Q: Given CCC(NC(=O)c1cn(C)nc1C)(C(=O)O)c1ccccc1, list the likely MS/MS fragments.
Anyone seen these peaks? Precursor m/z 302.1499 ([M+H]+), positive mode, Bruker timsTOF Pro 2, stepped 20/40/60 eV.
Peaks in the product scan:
```
* 123.056,999
* 302.150,424
* 140.082,216
* 82.029,96
* 256.145,93
* 97.077,76
* 134.097,71
* 91.055,31
```
CCS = 176.8
